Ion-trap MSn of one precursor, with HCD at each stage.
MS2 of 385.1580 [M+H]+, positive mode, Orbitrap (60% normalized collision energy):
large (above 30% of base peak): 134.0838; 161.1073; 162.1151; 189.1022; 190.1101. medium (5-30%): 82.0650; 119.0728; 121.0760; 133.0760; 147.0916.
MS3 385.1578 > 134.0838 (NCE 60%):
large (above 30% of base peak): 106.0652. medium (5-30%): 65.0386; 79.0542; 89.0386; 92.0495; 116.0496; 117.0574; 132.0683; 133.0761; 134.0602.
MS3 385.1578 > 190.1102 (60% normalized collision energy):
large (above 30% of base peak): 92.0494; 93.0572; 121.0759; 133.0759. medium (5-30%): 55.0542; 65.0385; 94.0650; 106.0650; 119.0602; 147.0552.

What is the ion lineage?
C21H25N2O3S+ -(C13H15O3S)-> C8H10N2+
C21H25N2O3S+ -(C10H11O2S)-> C11H14N2O+
FORMULA	C21H24N2O3S
SMILES	C1(=O)CCCCN1c1cccc(NS(=O)(=O)c2ccc3c(c2)CCCC3)c1
